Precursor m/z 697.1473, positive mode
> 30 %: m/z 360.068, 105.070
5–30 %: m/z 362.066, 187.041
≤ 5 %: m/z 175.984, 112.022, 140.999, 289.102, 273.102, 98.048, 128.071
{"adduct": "[2M+Na]+", "formula": "C16H16FNO4S", "smiles": "O=C(c1ccccc1F)N(Cc1ccco1)C1CCS(=O)(=O)C1", "instrument": "Bruker timsTOF Pro 2", "collision_energy": "60 eV", "ccs": "250.5"}
